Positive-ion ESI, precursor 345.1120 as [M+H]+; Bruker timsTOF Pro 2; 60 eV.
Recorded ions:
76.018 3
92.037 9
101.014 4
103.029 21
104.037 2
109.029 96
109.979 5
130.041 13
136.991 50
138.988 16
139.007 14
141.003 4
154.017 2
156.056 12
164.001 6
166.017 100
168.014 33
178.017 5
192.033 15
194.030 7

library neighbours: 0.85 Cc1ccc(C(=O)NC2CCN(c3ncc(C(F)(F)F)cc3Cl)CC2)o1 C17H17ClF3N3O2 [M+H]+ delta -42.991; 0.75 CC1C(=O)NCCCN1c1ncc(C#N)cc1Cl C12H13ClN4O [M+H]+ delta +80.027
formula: C17H17ClN4O2
smiles: Cc1ccc(C(=O)NC2CCN(c3ncc(C#N)cc3Cl)CC2)o1
